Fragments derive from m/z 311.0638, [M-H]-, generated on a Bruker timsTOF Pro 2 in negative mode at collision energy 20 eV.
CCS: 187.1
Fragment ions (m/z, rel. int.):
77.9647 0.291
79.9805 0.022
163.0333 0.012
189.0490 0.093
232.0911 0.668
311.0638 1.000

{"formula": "C12H16N4O2S2", "fragments": "232.0911 C12H14N3S-, 189.0490 C10H9N2S-, 77.9647 NO2S-", "smiles": "Cc1cccc2sc(N3CCN(S(N)(=O)=O)CC3)nc12"}
